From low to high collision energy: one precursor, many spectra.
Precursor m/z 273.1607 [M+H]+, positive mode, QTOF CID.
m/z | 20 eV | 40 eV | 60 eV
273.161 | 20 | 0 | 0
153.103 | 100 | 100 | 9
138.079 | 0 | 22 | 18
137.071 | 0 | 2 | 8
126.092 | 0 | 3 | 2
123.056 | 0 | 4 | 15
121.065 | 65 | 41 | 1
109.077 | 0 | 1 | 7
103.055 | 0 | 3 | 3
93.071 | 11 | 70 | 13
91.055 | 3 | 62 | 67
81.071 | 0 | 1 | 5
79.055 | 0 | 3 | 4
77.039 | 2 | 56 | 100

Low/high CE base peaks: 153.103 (C8H13N2O+) / 77.039 (C6H5+).
FRAGMENTS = 153.103 C8H13N2O+, 138.079 C7H10N2O+, 121.065 C8H9O+, 93.071 C7H9+, 91.055 C7H7+, 77.039 C6H5+
FORMULA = C16H20N2O2
SMILES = CC(C)(C)c1cc(=O)n(Cc2ccc(CO)cc2)cn1
